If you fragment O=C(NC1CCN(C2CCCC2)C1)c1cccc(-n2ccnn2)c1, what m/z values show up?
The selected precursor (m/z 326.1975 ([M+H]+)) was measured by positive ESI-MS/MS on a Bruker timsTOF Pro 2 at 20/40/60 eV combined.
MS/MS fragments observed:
mz,intensity
68.0500,3
70.0655,20
75.0233,18
89.0391,21
116.0503,66
136.1127,3
138.1283,7
144.0452,100
230.1290,15
298.1918,69
326.1978,88
